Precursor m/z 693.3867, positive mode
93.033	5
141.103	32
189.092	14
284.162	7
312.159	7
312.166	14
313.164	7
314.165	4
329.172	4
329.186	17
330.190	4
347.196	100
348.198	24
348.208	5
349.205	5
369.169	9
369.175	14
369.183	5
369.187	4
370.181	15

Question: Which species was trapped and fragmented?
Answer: [2M+H]+
Question: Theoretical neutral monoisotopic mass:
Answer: 346.1893
Question: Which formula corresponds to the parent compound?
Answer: C19H26N2O4
Question: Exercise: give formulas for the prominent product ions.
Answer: 347.196 C19H27N2O4+; 329.186 C19H25N2O3+; 141.103 C7H13N2O+
Question: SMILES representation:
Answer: NC(=O)CC1(O)CCCN(C(=O)c2cccc(OC3CCCC3)c2)C1
Question: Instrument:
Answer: Bruker timsTOF Pro 2
Question: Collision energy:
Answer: 40 eV
Question: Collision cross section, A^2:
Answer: 259.2
